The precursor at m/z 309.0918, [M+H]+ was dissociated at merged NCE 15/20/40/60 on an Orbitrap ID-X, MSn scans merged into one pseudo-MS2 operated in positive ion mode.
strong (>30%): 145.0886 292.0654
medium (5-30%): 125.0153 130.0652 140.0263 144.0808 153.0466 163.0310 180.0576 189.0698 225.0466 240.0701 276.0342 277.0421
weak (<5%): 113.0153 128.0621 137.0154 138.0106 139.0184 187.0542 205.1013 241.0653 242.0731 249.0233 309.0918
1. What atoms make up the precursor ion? C16H19Cl2N2+
2. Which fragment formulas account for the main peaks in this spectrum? 292.0654 C16H16Cl2N+; 145.0886 C10H11N+; 125.0153 C7H6Cl+
3. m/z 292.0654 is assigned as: C16H16Cl2N+
4. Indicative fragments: 125.0153 = chlorobenzyl
5. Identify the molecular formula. C16H18Cl2N2
6. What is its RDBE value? 8
7. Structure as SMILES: Clc1ccc(C(C)(N)C(C)(N)c2ccc(Cl)cc2)cc1
